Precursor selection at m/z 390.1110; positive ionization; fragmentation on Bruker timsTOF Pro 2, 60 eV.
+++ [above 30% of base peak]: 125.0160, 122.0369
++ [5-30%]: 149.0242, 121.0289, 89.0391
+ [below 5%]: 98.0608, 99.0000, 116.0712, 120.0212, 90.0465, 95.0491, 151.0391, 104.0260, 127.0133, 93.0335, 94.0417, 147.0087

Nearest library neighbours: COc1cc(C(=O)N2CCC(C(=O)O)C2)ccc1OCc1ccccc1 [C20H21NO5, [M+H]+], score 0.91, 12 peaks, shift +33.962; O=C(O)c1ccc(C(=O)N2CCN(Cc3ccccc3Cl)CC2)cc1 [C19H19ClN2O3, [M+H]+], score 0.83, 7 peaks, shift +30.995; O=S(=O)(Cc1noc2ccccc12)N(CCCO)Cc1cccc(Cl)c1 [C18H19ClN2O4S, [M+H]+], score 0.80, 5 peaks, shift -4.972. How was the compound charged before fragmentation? [M+H]+. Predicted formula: C20H20ClNO5. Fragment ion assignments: 149.0242 C8H5O3+, 125.0160 C7H6Cl+, 121.0289 C7H5O2+, 98.0608 C5H8NO+, 89.0391 C7H5+. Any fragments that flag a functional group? 125.0160 = chlorobenzyl. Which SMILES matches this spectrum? COc1cc(C(=O)N2CCC(C(=O)O)C2)ccc1OCc1ccc(Cl)cc1.
